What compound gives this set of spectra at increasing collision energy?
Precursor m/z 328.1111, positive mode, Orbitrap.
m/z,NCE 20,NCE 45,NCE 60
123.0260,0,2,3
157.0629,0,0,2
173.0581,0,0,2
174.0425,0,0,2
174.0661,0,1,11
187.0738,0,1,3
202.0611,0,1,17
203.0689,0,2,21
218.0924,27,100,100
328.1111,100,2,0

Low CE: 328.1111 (C17H18N3O2S+) most intense. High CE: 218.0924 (C11H12N3O2+) most intense.
1. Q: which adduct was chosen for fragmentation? [M+H]+
2. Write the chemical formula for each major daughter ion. 218.0924 C11H12N3O2+, 203.0689 C10H9N3O2+, 202.0611 C10H8N3O2+, 174.0661 C9H8N3O+
3. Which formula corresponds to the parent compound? C17H17N3O2S
4. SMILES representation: COc1cc2ncnc(N3CCc4sccc4C3)c2cc1OC
5. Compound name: 6,7-dimethoxy-4-{4H,5H,6H,7H-thieno[3,2-c]pyridin-5-yl}quinazoline
